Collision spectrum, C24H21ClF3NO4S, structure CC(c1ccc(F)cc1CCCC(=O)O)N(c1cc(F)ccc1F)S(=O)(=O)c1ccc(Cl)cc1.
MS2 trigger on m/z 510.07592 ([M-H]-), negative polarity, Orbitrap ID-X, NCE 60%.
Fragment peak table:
+++ over 30%	128.03175 [C6H4F2N-]; 238.02362; 301.98502
++ 5 to 30%	126.99564; 127.02399; 218.01750
+ up to 5%	182.04115; 198.01141
